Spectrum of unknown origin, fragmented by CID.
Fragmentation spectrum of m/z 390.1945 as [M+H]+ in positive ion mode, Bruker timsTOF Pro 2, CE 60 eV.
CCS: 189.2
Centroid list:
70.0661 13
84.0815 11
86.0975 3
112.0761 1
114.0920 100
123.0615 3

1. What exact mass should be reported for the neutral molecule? 389.1863
2. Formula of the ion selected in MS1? C19H25FN5O3+
3. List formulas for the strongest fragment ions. 114.0920 C6H12NO+, 86.0975 C5H12N+, 84.0815 C5H10N+, 70.0661 C4H8N+
4. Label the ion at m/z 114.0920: C6H12NO+
5. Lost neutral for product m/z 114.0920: C13H13FN4O2
6. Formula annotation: C19H24FN5O3
7. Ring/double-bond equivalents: 10
8. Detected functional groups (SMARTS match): tertiary amine, urea, benzene ring, morpholine, pyrazole, aryl fluoride
9. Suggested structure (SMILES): C(Cn1ccc(NC(=O)N2CCOc3cc(F)ccc3C2)n1)N1CCOCC1
